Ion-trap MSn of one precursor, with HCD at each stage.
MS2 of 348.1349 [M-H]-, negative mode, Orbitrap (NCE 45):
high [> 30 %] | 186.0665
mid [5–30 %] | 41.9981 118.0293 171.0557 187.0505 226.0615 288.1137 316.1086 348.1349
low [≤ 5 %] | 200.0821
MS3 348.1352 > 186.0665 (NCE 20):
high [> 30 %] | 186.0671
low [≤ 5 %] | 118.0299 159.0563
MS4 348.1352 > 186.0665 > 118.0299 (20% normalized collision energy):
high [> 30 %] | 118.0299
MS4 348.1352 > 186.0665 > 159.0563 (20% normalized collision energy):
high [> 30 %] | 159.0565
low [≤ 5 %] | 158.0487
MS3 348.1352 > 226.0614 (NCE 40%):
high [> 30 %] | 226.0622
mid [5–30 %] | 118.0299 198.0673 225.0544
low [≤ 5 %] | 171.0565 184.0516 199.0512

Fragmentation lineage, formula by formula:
C20H18N3O3- -(C10H10O2)-> C10H8N3O- -(CHN)-> C9H7N2O-
C20H18N3O3- -(C8H10O)-> C12H8N3O2-
Formula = C20H19N3O3
Smiles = COc1ccccc1CCC(=O)Nc1cnc(-c2cccc(O)c2)nc1
